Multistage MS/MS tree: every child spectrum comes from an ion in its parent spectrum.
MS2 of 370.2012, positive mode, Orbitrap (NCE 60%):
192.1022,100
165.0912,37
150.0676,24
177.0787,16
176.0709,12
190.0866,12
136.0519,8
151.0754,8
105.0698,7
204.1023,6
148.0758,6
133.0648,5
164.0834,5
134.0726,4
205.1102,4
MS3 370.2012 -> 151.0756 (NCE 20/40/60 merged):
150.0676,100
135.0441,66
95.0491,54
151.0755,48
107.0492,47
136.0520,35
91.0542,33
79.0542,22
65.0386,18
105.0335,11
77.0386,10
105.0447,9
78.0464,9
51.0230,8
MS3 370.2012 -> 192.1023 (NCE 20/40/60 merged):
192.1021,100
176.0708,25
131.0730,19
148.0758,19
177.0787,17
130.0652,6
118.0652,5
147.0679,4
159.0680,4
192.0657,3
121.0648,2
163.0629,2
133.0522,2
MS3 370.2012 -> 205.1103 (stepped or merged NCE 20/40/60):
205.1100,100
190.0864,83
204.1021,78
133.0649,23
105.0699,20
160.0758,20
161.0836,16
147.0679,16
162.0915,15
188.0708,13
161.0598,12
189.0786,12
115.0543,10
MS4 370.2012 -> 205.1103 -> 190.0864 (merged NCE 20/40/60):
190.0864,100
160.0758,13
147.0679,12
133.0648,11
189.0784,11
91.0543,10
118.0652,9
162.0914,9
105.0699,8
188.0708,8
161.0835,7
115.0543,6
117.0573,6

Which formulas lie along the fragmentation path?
C22H28NO4+ -(C13H17NO2)-> C9H11O2+
C22H28NO4+ -(C11H14O2)-> C11H14NO2+
C22H28NO4+ -(C10H13O2)-> C12H15NO2+ -(CH3)-> C11H12NO2+
Question: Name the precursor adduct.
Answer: [M+H]+
Question: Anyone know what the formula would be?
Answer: C22H27NO4
Question: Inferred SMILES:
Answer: COc1cc2c(cc1OC)C1C(C)c3ccc(OC)c(OC)c3CN1CC2
Question: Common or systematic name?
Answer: Corydaline
Question: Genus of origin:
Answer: Corydalis
